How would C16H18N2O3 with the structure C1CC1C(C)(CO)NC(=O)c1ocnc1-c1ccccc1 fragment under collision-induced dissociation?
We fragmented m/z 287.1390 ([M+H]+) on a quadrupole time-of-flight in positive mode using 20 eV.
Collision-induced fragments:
81.070 / 90 C6H9+
95.086 / 28
99.080 / 43 C6H11O+
172.040 / 357 C10H6NO2+
179.043 / 29
189.066 / 999 C10H9N2O2+
269.129 / 31 C16H17N2O2+
273.123 / 36 C15H17N2O3+
287.139 / 319 C16H19N2O3+
CCS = 164.8
